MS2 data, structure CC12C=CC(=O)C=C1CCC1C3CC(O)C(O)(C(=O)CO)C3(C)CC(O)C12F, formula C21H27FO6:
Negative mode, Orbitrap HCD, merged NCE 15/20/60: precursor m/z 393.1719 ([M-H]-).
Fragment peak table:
# mass/charge	Relative	assignment
345.149	1.000	C20H22FO4-
325.143	0.326	C20H21O4-
363.160	0.189	C20H24FO5-
277.086	0.054
337.143	0.036	C21H21O4-
121.065	0.033	C8H9O-
174.032	0.031
291.101	0.030
310.120	0.027	C19H18O4-
237.092	0.025
393.173	0.023
235.112	0.023
123.045	0.023	C7H7O2-
